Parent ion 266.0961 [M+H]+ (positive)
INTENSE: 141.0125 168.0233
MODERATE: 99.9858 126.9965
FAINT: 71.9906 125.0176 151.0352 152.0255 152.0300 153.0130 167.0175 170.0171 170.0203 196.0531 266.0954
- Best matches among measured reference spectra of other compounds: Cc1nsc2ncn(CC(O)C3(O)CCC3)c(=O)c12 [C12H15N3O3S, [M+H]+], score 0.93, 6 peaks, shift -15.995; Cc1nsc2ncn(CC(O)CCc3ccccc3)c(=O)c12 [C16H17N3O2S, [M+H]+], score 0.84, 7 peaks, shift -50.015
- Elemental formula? C12H15N3O2S
- Write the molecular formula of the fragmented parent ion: C12H16N3O2S+
- Connectivity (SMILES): Cc1nsc2ncn(CCOCC3CC3)c(=O)c12
- Instrument: Bruker timsTOF Pro 2
- Energy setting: 40 eV
- Collision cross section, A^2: 160.1
